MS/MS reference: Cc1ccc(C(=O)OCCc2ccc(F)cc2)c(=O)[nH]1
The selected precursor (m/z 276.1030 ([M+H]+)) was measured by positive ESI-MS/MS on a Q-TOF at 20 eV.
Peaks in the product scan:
154.049 20 C7H8NO3+
136.040 358 C7H6NO2+
123.061 999 C8H8F+
103.054 77 C8H7+
